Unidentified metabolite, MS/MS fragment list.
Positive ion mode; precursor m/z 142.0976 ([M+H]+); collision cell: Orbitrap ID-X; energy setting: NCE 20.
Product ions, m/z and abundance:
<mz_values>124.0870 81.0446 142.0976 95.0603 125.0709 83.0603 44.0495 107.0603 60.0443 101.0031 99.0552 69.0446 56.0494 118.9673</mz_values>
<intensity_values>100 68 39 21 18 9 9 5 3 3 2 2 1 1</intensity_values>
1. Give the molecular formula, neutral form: C6H11N3O
2. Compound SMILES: NC(CO)Cc1cnc[nH]1
3. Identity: L-histidinol
